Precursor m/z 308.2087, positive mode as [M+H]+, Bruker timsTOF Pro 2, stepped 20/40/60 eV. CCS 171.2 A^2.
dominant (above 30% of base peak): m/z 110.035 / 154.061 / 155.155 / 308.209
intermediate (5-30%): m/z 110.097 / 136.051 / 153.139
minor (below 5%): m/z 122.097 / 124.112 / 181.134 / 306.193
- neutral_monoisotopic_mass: 307.2008
- Formula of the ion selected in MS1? C15H26N5O2+
- Main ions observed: 181.134 C10H17N2O+; 155.155 C9H19N2+; 154.061 C6H8N3O2+; 153.139 C9H17N2+; 136.051 C6H6N3O+; 110.097 C7H12N+; 110.035 C4H4N3O+
- How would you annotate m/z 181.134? C10H17N2O+
- Neutral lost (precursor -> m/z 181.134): C5H9N3O
- Formula: C15H25N5O2
- Degree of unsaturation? 6
- What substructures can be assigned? amide, alcohol, tertiary amine, pyrrolidine, pyrazole
- What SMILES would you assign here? CN1CC2(C)CN(C(=O)c3cnn(CCO)c3N)CC2(C)C1
